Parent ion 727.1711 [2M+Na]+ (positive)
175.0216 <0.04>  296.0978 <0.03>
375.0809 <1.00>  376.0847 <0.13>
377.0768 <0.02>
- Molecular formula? C16H20N2O3S2
- Elemental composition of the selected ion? C32H40N4NaO6S4+
- What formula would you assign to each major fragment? 375.0809 C16H20N2NaO3S2+
- MS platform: Bruker timsTOF Pro 2
- Energy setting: 20/40/60 eV combined
- Collision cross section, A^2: 258.4
